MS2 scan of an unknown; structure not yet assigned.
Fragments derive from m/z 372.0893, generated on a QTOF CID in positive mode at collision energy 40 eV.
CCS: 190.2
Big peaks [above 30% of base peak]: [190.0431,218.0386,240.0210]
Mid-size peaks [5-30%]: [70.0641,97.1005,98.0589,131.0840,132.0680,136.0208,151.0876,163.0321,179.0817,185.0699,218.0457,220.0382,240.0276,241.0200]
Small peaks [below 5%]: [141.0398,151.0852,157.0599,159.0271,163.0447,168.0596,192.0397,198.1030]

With [M+Na]+ as the ion type, we get M = 372.0893 - 22.9892 = 349.1001.
Formula: C18H15N5OS, +1.0 ppm, RDBE 14 (one of 84 candidates at 10 ppm).
Top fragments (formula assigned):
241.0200 C11H5N4OS+, loss of C7H10NNa
190.0431 C9H8N3S+, loss of C9H7N2NaO
163.0321 C8H7N2S+, loss of C10H8N3NaO
132.0680 C8H8N2+, loss of C10H7N3NaOS
The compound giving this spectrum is 3-(4-methylphenyl)-5-{[(4-phenyl-4H-1,2,4-triazol-3-yl)sulfanyl]methyl}-1,2,4-oxadiazole, C18H15N5OS, SMILES Cc1ccc(-c2noc(CSc3nncn3-c3ccccc3)n2)cc1.
